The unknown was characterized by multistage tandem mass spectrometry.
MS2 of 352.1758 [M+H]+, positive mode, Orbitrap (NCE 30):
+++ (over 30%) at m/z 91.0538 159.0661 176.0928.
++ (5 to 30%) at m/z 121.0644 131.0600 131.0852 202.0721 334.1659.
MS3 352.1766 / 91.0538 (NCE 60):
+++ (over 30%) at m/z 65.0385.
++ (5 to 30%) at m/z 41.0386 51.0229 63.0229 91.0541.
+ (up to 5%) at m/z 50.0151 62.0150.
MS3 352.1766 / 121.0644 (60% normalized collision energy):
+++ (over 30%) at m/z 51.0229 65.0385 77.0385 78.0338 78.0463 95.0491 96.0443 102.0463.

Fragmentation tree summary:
C19H22N5O2+, minus C12H15N5O2 gives C7H7+
Q: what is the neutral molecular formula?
C19H21N5O2
Deduced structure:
CC(O)(CCc1ccccc1)C(=O)NCc1nc(-c2ccccn2)n[nH]1
